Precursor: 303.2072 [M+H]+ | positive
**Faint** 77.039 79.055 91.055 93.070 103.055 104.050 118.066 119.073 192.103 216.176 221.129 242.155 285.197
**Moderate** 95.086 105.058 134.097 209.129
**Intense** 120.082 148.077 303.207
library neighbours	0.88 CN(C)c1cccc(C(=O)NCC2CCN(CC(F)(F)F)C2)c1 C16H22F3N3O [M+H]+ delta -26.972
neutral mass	302.1994
formula	C18H26N2O2
precursor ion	C18H27N2O2+
fragments	209.129 C11H17N2O2+; 148.077 C9H10NO+; 134.097 C9H12N+; 120.082 C8H10N+; 105.058 C7H7N+; 95.086 C7H11+; 91.055 C7H7+; 77.039 C6H5+
diagnostic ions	77.039 = phenyl
smiles	CN(C)c1cccc(C(=O)N2CCOC3(CCCCC3)C2)c1
instrument	Bruker timsTOF Pro 2
collision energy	stepped 20/40/60 eV
ccs	174.9
